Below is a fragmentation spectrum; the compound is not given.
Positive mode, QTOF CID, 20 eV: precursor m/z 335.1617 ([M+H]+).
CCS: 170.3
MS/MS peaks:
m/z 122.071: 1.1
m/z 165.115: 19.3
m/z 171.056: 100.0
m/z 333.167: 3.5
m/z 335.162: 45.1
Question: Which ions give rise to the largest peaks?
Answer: 171.056 C10H7N2O+, 165.115 C8H13N4+
Question: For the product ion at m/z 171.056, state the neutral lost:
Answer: C8H12N4
Question: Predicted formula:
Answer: C18H18N6O
Question: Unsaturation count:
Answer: 13
Question: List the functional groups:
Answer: amide, benzene ring, piperazine, pyrazole
Question: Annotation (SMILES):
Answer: O=C(c1c[nH]nc1-c1ccccc1)N1CCN(c2cnccn2)CC1
